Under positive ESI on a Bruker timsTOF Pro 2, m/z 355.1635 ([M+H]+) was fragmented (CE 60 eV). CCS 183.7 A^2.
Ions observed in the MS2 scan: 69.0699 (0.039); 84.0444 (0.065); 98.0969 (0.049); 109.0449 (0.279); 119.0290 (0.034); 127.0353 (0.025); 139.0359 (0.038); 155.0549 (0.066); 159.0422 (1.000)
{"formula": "C18H21F3N2O2", "smiles": "C1C(C(=O)NCc2ccc(C(F)(F)F)cc2)CC(=O)N1C1CCCC1"}
